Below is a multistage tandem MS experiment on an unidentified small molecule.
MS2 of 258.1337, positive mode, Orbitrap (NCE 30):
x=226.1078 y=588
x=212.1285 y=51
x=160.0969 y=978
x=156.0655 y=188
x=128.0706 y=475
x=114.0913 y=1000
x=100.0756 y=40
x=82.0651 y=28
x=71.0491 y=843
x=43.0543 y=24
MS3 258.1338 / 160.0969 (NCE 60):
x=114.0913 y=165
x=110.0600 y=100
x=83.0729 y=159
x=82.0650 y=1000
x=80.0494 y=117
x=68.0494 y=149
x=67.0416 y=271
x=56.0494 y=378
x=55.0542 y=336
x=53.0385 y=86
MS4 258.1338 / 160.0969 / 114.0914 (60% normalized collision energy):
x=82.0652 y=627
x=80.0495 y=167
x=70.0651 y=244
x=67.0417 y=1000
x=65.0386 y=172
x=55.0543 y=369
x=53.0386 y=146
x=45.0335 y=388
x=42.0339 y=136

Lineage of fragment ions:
C12H20NO5+, minus C5H6O2 gives C7H14NO3+, minus CH2O2 gives C6H12NO+
Question: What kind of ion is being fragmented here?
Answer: [M+H]+
Question: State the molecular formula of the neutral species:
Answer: C12H19NO5
Question: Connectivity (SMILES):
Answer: COCC1(C(=O)O)CCCN1C(=O)C1CCCO1
